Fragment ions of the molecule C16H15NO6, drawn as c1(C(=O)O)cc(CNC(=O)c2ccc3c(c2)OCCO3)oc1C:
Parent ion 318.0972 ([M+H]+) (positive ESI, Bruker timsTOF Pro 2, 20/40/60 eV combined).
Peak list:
139.0400   100% <C7H7O3+> / 163.0399   88% <C9H7O3+> / 121.0292   51% <C7H5O2+> / 180.0661   13% <C9H10NO3+> / 107.0135   8% <C6H3O2+> / 135.0446   8% <C8H7O2+> / 137.0604   7% <C8H9O2+> / 79.0190   7% <C5H3O+> / 93.0346   6% <C6H5O+> / 192.0663   4% <C10H10NO3+>
